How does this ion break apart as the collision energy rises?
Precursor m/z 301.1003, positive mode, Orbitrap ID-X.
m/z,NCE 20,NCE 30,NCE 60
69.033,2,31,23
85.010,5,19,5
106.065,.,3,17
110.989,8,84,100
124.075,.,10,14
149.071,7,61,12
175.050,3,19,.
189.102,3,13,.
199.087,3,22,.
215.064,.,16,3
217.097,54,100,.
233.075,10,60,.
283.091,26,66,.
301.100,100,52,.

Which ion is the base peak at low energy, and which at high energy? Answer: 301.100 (C16H17N2O2S+) and 110.989 (C5H3OS+), respectively.
What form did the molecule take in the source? [M+H]+. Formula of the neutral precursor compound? C16H16N2O2S. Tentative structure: Cc1c(NC(=O)c2cccs2)cccc1NC(=O)C1CC1.
